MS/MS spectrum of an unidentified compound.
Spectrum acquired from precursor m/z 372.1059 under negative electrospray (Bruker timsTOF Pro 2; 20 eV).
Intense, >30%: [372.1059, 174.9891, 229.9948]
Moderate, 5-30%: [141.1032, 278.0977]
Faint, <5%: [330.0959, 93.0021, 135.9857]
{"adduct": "[M-H]-", "formula": "C15H23N3O4S2", "smiles": "CCS(=O)(=O)c1ccc(CNC(=O)N2CCCN(C(C)=O)CC2)s1", "name": "4-acetyl-N-{[5-(ethanesulfonyl)thiophen-2-yl]methyl}-1,4-diazepane-1-carboxamide"}
